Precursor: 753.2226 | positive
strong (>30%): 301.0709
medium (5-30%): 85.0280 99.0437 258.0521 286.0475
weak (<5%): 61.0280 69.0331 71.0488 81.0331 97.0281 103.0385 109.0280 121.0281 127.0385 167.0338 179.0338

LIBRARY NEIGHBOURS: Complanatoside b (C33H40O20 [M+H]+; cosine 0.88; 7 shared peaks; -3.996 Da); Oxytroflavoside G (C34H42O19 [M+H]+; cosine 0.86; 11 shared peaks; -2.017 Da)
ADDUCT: [M+H]+
FORMULA: C34H40O19
CLASS: Flavonoids / Flavonoid glycosides
GROUPS: carboxylic acid; ester; phenol; alcohol; methoxy; glycoside; benzene ring
SMILES: COc1cc(O)c2c(=O)c(OC3OC(COC(=O)CC(C)(O)CC(=O)O)C(OC4OC(C)C(O)C(O)C4O)C(O)C3O)c(-c3ccc(O)cc3)oc2c1
INSTRUMENT: Orbitrap ID-X
COLLISION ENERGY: NCE 60
